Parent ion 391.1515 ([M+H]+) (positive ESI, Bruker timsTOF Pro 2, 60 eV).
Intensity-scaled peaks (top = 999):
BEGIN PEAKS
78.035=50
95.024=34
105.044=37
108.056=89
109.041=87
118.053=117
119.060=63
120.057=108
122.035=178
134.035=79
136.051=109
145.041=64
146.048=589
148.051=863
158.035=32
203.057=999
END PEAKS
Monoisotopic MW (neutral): 390.1440
Precursor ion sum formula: C20H19N6O3+
Formula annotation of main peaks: 203.057 C9H7N4O2+; 148.051 C7H6N3O+; 136.051 C6H6N3O+; 134.035 C6H4N3O+; 122.035 C5H4N3O+; 120.057 C6H6N3+; 109.041 C5H5N2O+; 108.056 C5H6N3+
What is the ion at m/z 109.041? C5H5N2O+
Seeing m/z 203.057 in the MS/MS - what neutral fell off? C11H12N2O
What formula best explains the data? C20H18N6O3
Total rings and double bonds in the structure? 15
What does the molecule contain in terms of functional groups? amide, nitrile, benzene ring, morpholine, pyrazole
Connectivity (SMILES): Cc1c(C(=O)N2CCOC(c3cccc(C#N)c3)C2)cnn1-c1ccc(=O)[nH]n1
Exam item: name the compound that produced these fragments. 3-{4-[5-methyl-1-(6-oxo-1,6-dihydropyridazin-3-yl)-1H-pyrazole-4-carbonyl]morpholin-2-yl}benzonitrile
